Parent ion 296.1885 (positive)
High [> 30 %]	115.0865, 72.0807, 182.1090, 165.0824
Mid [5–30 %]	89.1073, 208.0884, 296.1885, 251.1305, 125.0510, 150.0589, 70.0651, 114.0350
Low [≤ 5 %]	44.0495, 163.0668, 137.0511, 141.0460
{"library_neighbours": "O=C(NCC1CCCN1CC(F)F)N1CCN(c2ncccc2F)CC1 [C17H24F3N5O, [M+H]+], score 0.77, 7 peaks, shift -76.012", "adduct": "[M+H]+", "candidate_formulas": "C14H22FN5O (+1.3 ppm), C13H29NO4S (-1.7 ppm), C12H27FN3O2P (-4.3 ppm), C13H27ClFN3O (-4.9 ppm); 7 CHNOPSFCl formulas within 5 ppm", "formula": "C14H22FN5O", "fragments": "182.1090 C9H13FN3+; 165.0824 C9H10FN2+; 115.0865 C5H11N2O+; 89.1073 C4H13N2+; 72.0807 C4H10N+", "smiles": "CN(C)CCNC(=O)NC1CCN(c2ncccc2F)C1", "instrument": "Orbitrap ID-X", "collision_energy": "NCE 20/30/60 merged"}
